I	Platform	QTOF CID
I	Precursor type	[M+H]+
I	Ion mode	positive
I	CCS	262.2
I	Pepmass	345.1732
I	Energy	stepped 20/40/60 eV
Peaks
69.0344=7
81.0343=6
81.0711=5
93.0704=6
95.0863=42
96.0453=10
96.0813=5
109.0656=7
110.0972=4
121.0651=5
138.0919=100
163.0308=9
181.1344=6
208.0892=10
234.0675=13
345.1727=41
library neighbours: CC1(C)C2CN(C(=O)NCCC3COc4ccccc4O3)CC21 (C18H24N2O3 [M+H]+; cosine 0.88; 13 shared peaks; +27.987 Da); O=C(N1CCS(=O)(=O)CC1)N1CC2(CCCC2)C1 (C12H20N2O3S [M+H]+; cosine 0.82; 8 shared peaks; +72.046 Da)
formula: C18H21FN4O2
fragments: 234.0675 C11H9FN3O2+; 208.0892 C10H11FN3O+; 95.0863 C7H11+
smiles: CC(NC(=O)N1CC2C(C1)C2(C)C)c1nc(-c2cccc(F)c2)no1
